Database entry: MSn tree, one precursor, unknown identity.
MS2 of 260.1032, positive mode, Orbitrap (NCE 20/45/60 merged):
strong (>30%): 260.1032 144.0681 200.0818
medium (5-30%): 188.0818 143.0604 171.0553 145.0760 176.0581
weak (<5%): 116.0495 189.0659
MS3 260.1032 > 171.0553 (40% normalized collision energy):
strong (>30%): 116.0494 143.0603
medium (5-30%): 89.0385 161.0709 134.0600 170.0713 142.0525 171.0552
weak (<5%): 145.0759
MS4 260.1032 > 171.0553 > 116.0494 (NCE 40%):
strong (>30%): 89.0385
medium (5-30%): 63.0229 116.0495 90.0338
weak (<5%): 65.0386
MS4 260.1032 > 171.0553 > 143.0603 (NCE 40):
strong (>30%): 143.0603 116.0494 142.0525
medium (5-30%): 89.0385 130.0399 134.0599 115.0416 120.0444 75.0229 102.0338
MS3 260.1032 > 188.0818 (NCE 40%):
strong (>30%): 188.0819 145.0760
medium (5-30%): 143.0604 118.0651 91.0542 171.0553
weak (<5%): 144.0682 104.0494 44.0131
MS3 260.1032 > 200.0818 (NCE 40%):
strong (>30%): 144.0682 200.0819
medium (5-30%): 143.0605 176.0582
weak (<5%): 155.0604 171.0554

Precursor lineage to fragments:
C13H14N3O3+ -(C3H7NO2)-> C10H7N2O+ -(C2HNO)-> C8H6N+
C13H14N3O3+ -(C3H7NO2)-> C10H7N2O+ -(CO)-> C9H7N2+
C13H14N3O3+ -(C3H4O2)-> C10H10N3O+
C13H14N3O3+ -(C2H4O2)-> C11H10N3O+
- Precursor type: [M+H]+
- Formula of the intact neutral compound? C13H13N3O3
- Structure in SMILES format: O=C(O)CCNC(=O)c1cccc(-n2ccnc2)c1
